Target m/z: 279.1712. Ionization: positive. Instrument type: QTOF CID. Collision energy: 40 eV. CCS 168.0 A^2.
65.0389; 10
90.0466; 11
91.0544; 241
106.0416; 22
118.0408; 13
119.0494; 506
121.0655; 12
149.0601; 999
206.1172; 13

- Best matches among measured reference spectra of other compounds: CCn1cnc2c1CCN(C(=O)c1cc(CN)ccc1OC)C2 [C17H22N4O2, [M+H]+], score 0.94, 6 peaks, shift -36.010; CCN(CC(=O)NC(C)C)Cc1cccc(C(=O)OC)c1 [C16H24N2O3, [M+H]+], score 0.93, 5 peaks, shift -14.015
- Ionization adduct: [M+H]+
- Candidate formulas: C15H22N2O3 (+3.2 ppm), C10H23ClN6O (+6.2 ppm), C15H22F4 (-6.6 ppm), C8H19FN8O2 (+8.7 ppm); 14 CHNOPSFCl formulas within 10 ppm
- MolecularFormula: C15H22N2O3
- Identify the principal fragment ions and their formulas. 149.0601 C9H9O2+; 119.0494 C8H7O+; 91.0544 C7H7+
- What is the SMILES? CCNC(=O)CN(CC)Cc1cccc(C(=O)OC)c1
